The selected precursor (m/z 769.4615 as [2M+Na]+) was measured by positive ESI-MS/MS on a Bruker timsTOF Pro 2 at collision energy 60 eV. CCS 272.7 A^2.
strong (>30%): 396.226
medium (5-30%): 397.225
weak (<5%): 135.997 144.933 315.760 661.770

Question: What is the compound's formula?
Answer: C21H31N3O3
Question: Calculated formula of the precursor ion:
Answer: C42H62N6NaO6+
Question: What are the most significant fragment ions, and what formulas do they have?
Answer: 396.226 C21H31N3NaO3+
